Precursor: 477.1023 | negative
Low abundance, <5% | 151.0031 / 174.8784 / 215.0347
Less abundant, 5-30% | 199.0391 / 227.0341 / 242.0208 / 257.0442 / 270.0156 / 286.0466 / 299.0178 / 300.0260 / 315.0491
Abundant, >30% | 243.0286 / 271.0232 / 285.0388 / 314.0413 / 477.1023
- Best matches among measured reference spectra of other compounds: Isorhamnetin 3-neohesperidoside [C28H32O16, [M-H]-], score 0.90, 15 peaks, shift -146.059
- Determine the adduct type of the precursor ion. [M-H]-
- Neutral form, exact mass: 478.1111
- State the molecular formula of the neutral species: C22H22O12
- Diagnostic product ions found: 151.0031 = flavonoid A-ring RDA ion (1,3A-)
- Structural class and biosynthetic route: Shikimates and Phenylpropanoids > Flavonoids
- Translate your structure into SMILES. COc1cc(-c2oc3cc(O)cc(O)c3c(=O)c2OC2OC(CO)C(O)C(O)C2O)ccc1O
- Record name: Isorhamnetin 3-galactoside
- Known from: Ginkgo biloba, Brassica rapa and 66 more
- Instrument: Orbitrap ID-X
- Energy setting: stepped or merged NCE 20/45/60
